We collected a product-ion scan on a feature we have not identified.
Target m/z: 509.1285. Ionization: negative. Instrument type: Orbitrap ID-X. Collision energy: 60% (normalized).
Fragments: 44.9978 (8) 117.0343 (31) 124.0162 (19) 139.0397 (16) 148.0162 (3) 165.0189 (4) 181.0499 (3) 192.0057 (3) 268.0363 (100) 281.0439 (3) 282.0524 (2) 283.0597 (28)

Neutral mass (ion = [M+HCOO]-): 509.1285 - 44.9982 = 464.1303 Da.
Formula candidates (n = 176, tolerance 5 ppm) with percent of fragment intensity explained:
C11H17F5N10O5 -0.1 ppm, 100%
C23H25FO7S -0.4 ppm, 100%
C19H16N10O5 -0.5 ppm, 100%
C22H24O11 -3.4 ppm, 100%
Candidate C22H24O11 preferred (-3.4 ppm, RDBE 11); candidates such as C19H16N10O5 achieve the same coverage only with more heteroatom kinds.
Fragment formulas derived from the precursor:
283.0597 C16H11O5-, loss of C7H14O8
268.0363 C15H8O5-, loss of C8H17O8
181.0499 C9H9O4-, loss of C14H16O9
139.0397 C7H7O3-, loss of C16H18O10
124.0162 C6H4O3-, loss of C17H21O10
117.0343 C8H5O-, loss of C15H20O12
44.9978 CHO2-, loss of C22H24O11
Fragment-to-structure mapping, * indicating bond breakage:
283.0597 *C1C=CC(O)(c2cc(=O)c3c(O)cc(OC)cc3o2)C=C1
In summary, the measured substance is COc1cc(O)c2c(=O)cc(C3(O)C=CC(OC4OC(CO)C(O)C(O)C4O)C=C3)oc2c1, of composition C22H24O11.
Which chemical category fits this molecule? Carbohydrates and carbohydrate conjugates
